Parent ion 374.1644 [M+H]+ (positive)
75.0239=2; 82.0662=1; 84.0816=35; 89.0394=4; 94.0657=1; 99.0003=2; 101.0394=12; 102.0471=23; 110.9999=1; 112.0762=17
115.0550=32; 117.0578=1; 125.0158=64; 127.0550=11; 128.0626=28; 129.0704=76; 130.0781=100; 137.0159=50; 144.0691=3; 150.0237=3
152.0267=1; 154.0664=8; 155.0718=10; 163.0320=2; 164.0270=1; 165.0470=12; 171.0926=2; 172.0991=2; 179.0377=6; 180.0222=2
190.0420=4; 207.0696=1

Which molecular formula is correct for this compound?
C20H24ClN3O2
Elemental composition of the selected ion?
C20H25ClN3O2+
Peak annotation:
130.0781 C10H10+; 129.0704 C10H9+; 125.0158 C7H6Cl+
Substructure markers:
125.0158 = chlorobenzyl; 84.0816 = tetrahydropyridinium (piperidine type)
Any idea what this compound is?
1-(3-{3-[1-(3-chlorophenyl)cyclobutyl]-1,2,4-oxadiazol-5-yl}piperidin-1-yl)propan-1-one
Report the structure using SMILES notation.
CCC(=O)N1CCCC(c2nc(C3(c4cccc(Cl)c4)CCC3)no2)C1
Instrument:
Bruker timsTOF Pro 2
CE:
60 eV
Collision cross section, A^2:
183.1
